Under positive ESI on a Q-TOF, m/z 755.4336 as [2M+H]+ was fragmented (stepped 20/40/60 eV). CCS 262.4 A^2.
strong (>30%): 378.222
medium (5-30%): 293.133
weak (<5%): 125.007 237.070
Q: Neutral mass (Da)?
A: 377.2137
Q: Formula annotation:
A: C20H31N3O2S
Q: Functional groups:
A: amide; lactam; tertiary amine; piperidine; thiophene
Q: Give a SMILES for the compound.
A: CC(C)(C)C1NC(=O)CCC1NC(=O)c1ccc(CN2CCCCC2)s1
